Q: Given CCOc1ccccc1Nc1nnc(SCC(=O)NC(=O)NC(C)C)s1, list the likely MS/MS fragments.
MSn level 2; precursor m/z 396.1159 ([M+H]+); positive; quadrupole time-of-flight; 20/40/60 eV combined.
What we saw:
120.045 : 0.15 [C7H6NO+]
134.048 : 0.14
136.040 : 0.12
152.017 : 0.53
180.048 : 0.21
294.037 : 0.15 [C12H12N3O2S2+]
337.043 : 1.00 [C13H13N4O3S2+]
339.039 : 0.11
CCS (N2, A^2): 199.0
